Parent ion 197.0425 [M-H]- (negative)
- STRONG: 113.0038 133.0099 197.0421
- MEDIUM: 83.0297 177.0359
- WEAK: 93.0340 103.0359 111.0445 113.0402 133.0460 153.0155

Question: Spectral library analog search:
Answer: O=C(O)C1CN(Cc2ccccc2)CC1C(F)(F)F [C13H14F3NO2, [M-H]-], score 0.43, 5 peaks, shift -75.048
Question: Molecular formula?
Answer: C7H9F3O3
Question: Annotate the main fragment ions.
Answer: 177.0359 C7H7F2O3-, 133.0099 C5H3F2O2-, 113.0038 C5H2FO2-, 111.0445 C6H7O2-, 103.0359 C5H5F2-
Question: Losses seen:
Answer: FH (hydrogen fluoride) to 177.0359
Question: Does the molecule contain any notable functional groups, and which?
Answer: carboxylic acid, trifluoromethyl
Question: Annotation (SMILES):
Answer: O=C(O)C1C(C)OCC1C(F)(F)F
Question: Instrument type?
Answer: Orbitrap ID-X
Question: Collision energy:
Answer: NCE 20%
